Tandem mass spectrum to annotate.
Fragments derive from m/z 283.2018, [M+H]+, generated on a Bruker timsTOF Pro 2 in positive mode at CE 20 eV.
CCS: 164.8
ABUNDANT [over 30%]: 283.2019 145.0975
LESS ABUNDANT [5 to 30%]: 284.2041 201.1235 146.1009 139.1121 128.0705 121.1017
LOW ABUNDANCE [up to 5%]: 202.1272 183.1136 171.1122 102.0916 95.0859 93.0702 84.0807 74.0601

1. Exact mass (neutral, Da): 282.1943
2. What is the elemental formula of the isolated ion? C15H27N2O3+
3. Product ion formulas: 201.1235 C9H17N2O3+; 145.0975 C6H13N2O2+; 139.1121 C9H15O+
4. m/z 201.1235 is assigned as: C9H17N2O3+
5. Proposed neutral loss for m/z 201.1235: C6H10
6. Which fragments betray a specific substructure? 84.0807 = tetrahydropyridinium (piperidine type)
7. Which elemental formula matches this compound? C15H26N2O3
8. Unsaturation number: 4
9. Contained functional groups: alcohol; urea; piperidine
10. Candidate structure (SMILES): O=C(NC1CCOC2(CCCC2)C1)N1CCCC(O)C1
